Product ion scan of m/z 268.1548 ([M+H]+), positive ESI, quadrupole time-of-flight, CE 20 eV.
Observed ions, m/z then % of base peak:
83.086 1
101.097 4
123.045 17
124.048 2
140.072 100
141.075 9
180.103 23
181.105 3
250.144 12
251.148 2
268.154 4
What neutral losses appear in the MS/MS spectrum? H2O (water) to 250.144; C4H8O2 (C4H8O2) to 180.103. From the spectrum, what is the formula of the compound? C14H21NO4. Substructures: carboxylic acid; amide; furan. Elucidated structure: CCc1ccc(C(=O)NC(C)(C)C(C)(C)C(=O)O)o1.
